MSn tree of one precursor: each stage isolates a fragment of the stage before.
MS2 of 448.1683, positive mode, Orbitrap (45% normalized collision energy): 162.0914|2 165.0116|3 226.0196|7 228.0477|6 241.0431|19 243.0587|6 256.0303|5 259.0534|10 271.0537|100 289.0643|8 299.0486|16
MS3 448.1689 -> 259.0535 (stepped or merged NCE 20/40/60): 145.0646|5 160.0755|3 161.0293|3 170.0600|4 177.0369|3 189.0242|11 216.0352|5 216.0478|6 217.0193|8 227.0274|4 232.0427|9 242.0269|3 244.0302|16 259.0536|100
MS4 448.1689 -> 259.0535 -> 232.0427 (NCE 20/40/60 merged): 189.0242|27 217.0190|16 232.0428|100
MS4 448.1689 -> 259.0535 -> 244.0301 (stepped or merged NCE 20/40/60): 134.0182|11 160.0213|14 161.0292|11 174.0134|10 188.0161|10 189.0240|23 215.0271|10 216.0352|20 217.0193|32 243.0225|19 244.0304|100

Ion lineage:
C25H26N3O3S+ -(C12H15NO)-> C13H11N2O2S+ -(CHN)-> C12H10NO2S+
C25H26N3O3S+ -(C12H15NO)-> C13H11N2O2S+ -(CH3)-> C12H8N2O2S+
{"adduct": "[M+H]+", "formula": "C25H25N3O3S", "smiles": "CCc1cccc(CC)c1NC(=O)Cn1cnc2scc(-c3ccc(OC)cc3)c2c1=O", "name": "N-(2,6-diethylphenyl)-2-(5-(4-methoxyphenyl)-4-oxothieno[2,3-d]pyrimidin-3(4H)-yl)acetamide"}
